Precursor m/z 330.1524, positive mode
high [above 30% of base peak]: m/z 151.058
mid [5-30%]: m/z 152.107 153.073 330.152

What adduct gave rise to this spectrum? [M+H]+
What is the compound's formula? C19H23NO2S
What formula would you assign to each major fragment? 153.073 C9H13S+; 152.107 C9H14NO+; 151.058 C9H11S+
Hydrogen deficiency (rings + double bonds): 9
Deduced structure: COc1cccc(CCNC(=O)C2(c3cccs3)CCCC2)c1
Instrument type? Orbitrap ID-X
Energy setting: 20% (normalized)
